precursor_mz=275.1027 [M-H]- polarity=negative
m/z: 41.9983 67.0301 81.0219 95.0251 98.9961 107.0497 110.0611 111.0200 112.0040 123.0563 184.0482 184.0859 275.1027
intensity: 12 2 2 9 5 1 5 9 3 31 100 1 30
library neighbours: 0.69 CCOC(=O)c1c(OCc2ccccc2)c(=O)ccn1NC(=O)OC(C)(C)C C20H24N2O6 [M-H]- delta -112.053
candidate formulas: C8H17N6O3P (0.0 ppm), C11H20ClF3O2 (-1.5 ppm), C12H18F2N2OS (-2.9 ppm), C13H19F2O2P (+3.3 ppm), C14H16N2O4 (-3.7 ppm); 11 CHNOPSFCl formulas within 5 ppm
formula: C14H16N2O4
fragments: 184.0482 C7H8N2O4-; 123.0563 C6H7N2O-; 41.9983 CNO-
diagnostic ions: 41.9983 = cyanate
rdbe: 8
groups: carboxylic acid, urea, benzene ring, piperidine
smiles: O=C(O)C1CCC2CN1C(=O)N2OCc1ccccc1
instrument: Orbitrap ID-X, MSn scans merged into one pseudo-MS2
collision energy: stepped or merged NCE 20/30/40/60
